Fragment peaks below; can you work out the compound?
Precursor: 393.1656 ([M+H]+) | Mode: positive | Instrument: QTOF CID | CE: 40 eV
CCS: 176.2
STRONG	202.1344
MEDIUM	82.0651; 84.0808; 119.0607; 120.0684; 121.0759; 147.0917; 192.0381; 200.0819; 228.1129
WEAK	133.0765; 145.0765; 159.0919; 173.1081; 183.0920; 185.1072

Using [M+H]+, the arithmetic 393.1656 - 1.0073 gives 392.1583 Da for M.
The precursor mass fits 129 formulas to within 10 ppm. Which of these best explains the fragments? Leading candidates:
C19H24N2O7 -0.1 ppm, 100%
C14H21N10O2P -0.8 ppm, 100%
C20H23ClF2N4 +1.0 ppm, 100%
C15H21ClN10O -1.3 ppm, 100%
C18H19F3N6O +2.8 ppm, 100%
The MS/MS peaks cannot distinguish C18H19F3N6O from C19H24N2O7. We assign C18H19F3N6O (+2.8 ppm error, RDBE 11).
What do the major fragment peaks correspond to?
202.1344 C12H16N3+, loss of C6H4F3N3O
200.0819 C11H10N3O+, loss of C7H10F3N3
192.0381 C6H5F3N3O+, loss of C12H15N3
147.0917 C9H11N2+, loss of C9H9F3N4O
119.0607 C7H7N2+, loss of C11H13F3N4O
84.0808 C5H10N+, loss of C13H10F3N5O; tetrahydropyridinium (piperidine type)
82.0651 C5H8N+, loss of C13H12F3N5O
Putative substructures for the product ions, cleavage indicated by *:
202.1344 *N1CCC(c2c[nH]c3ncccc23)CC1
192.0381 *C(=O)Nc1cnn(CC(F)(F)F)c1
119.0607 *c1c[nH]c2ncccc12
84.0808 *C1CCN(*)CC1
The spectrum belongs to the C18H19F3N6O compound O=C(Nc1cnn(CC(F)(F)F)c1)N1CCC(c2c[nH]c3ncccc23)CC1.
